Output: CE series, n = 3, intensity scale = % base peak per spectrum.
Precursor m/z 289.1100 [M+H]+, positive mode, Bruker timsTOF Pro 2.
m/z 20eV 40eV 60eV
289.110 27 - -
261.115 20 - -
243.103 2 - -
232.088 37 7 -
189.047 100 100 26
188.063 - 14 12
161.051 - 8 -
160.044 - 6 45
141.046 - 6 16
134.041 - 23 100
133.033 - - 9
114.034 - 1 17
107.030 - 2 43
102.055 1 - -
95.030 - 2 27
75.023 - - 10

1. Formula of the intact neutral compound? C14H13FN4O2
2. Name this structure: 4-[1-(4-fluorophenyl)-1H-pyrazole-3-carbonyl]piperazin-2-one
3. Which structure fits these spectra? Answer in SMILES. O=C1CN(C(=O)c2ccn(-c3ccc(F)cc3)n2)CCN1
